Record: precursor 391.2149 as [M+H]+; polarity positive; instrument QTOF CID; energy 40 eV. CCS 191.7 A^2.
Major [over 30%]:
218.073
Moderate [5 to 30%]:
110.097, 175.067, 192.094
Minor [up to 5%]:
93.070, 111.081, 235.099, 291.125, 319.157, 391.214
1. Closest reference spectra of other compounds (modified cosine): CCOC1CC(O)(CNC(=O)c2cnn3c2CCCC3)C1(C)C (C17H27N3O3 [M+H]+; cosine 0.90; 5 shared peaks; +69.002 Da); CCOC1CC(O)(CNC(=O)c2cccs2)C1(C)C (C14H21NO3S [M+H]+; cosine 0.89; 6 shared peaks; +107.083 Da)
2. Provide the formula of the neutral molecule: C20H27FN4O3
3. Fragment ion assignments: 291.125 C14H16FN4O2+, 218.073 C11H9FN3O+, 192.094 C10H11FN3+, 175.067 C10H8FN2+, 110.097 C7H12N+
4. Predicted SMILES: C(NC(=O)NCC1(O)CC(OCC)C1(C)C)c1ccc(-n2ccnc2)c(F)c1
